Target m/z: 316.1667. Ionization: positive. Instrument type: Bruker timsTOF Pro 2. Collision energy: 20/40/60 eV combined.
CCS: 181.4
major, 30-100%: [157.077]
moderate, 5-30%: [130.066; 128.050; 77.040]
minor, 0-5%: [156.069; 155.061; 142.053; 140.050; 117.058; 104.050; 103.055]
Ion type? [M+H]+. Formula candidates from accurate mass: C14H22FN3O4 (0.0 ppm), C17H21N3O3 (+3.6 ppm), C13H25F3NO2P (+6.1 ppm); 33 CHNOPSFCl formulas within 10 ppm. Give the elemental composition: C17H21N3O3. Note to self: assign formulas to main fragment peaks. 157.077 C10H9N2+; 128.050 C9H6N+; 77.040 C6H5+. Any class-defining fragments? 77.040 = phenyl. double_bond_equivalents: 9. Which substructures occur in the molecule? ester, methoxy, tertiary amine, benzene ring, morpholine, pyrazole. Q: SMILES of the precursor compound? COC(=O)CC1CN(Cc2cnn(-c3ccccc3)c2)CCO1.
